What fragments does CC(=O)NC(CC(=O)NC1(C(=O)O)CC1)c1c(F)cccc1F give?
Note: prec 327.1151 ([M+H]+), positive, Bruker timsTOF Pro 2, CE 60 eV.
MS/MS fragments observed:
167.031 121 C9H5F2O+
147.036 47
142.046 999 C7H6F2N+
139.036 306 C8H5F2+
119.029 280 C8H4F+
115.035 54 C6H5F2+
99.023 52
95.029 33 C6H4F+
